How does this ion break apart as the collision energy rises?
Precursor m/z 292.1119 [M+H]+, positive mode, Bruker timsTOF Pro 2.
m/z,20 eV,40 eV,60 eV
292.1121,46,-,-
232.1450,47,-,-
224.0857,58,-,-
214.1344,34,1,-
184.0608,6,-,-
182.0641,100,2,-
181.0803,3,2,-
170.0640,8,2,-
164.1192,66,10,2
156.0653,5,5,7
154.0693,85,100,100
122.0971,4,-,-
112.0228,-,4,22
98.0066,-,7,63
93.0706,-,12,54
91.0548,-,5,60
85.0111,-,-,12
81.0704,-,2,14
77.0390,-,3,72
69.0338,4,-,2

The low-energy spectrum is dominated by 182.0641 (C9H12NOS+), the high-energy spectrum by 154.0693 (C8H12NS+).
{"formula": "C14H17N3O2S", "smiles": "O=c1sc2c(n1Cc1noc(C3CC3)n1)CCCCC2"}
